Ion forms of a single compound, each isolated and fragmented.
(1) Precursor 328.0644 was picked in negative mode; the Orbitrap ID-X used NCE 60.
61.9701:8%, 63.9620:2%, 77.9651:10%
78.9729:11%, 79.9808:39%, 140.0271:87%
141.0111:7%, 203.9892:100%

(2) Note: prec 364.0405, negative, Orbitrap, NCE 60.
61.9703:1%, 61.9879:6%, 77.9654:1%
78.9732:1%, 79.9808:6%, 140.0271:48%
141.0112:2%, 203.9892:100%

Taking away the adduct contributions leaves 329.0717 from 328.0644 as [M-H]-; 329.0711 from 364.0405 as [M+Cl]-.
So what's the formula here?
C12H16ClN5O2S
Main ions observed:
from the [M+Cl]- precursor, 203.9892 C7H7ClNO2S-; 79.9808 H2NO2S-
Best-matching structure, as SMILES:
Cc1cc(S(=O)(=O)NCc2nc(N(C)C)n[nH]2)ccc1Cl
